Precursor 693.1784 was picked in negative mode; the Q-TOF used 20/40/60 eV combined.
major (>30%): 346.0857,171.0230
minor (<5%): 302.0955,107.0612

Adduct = [2M-H]-
Neutral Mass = 347.0940
Formula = C16H17N3O4S
Smiles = n12c(S(=O)(=O)N3CCC(C(=O)O)c4ccccc43)cnc1CCC2
